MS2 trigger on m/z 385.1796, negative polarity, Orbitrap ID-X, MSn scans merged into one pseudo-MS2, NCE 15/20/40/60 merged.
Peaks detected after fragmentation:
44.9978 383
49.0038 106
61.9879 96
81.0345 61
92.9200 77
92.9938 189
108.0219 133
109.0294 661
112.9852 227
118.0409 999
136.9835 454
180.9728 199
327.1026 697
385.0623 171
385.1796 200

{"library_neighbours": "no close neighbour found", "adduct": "[M+Cl]-", "formula": "C21H26N4O", "smiles": "O=C(NC1CCc2nc[nH]c2C1)NC1C2CCC1Cc1ccccc1C2"}
